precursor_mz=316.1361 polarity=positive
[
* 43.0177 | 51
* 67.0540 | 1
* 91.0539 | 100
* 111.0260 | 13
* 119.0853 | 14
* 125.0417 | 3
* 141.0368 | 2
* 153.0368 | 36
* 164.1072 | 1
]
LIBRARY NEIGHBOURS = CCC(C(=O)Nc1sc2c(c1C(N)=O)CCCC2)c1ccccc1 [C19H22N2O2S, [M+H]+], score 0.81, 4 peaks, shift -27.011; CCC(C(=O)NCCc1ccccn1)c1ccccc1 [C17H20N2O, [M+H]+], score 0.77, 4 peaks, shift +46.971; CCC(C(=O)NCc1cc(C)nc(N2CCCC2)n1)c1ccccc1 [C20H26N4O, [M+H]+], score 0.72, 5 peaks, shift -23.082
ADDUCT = [M+H]+
FORMULA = C18H21NO2S
FRAGMENTS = 153.0368 C8H9OS+; 91.0539 C7H7+; 43.0177 C2H3O+
DIAGNOSTIC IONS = 91.0539 = benzyl/tropylium
GROUPS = amide, ketone, benzene ring, thiophene
SMILES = CCC(C(=O)NCCc1ccc(C(C)=O)s1)c1ccccc1
INSTRUMENT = Orbitrap ID-X
COLLISION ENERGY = NCE 60
